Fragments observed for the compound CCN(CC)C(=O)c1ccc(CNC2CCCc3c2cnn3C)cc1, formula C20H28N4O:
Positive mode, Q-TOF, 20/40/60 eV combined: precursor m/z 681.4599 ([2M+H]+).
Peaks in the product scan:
strong (>30%): 135.092 341.234
medium (5-30%): 207.150 268.145
CCS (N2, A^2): 261.5
